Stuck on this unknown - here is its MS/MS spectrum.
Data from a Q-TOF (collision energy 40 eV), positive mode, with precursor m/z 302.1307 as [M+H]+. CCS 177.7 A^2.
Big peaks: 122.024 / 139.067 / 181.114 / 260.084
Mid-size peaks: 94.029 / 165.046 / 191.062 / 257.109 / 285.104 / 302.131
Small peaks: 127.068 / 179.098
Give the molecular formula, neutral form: C16H16FN3O2
2D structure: O=C(Nc1cc(F)cc(N2CCCC2)c1)c1ccc(O)nc1
What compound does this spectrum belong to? N-[3-fluoro-5-(pyrrolidin-1-yl)phenyl]-6-hydroxypyridine-3-carboxamide
